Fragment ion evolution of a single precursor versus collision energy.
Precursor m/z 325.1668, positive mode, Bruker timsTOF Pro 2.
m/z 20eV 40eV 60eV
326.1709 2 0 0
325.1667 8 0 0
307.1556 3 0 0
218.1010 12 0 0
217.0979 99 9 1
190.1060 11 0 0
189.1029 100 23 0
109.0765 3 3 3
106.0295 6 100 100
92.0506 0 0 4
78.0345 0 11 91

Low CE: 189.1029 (C11H13N2O+) most intense. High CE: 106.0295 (C6H4NO+) most intense.
1. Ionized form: [M+H]+
2. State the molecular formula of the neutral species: C18H20N4O2
3. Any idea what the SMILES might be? Cc1cccnc1NC(=O)C1CCCCN1C(=O)c1cccnc1
